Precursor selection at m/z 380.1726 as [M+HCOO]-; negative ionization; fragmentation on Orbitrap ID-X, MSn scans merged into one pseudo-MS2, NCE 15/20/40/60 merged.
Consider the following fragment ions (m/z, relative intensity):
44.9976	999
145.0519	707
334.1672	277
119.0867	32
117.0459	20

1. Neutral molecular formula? C19H21N5O
2. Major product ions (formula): 334.1672 C19H20N5O-, 145.0519 C7H5N4-, 119.0867 C9H11-
3. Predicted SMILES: c1nccnc1-c1ccn(CCNC(=O)C(CC)c2ccccc2)n1
